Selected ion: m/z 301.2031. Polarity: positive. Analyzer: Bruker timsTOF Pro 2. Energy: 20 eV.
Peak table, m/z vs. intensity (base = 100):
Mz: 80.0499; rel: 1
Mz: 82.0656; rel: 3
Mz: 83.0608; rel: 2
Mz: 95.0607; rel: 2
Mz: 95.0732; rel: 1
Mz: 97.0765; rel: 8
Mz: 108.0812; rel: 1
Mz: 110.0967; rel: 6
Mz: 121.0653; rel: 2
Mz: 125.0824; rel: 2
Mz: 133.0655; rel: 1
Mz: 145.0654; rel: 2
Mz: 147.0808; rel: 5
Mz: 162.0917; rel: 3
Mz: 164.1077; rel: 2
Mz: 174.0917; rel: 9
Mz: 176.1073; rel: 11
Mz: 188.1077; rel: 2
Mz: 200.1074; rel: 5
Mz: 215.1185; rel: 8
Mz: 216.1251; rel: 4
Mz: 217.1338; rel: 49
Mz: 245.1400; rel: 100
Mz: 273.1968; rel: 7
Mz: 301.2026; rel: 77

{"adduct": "[M+H]+", "formula": "C17H24N4O", "groups": "tertiary amine; benzene ring", "smiles": "Cc1ccc2c(c1)CN(Cc1cn(C(C)(C)C)nn1)CCO2"}
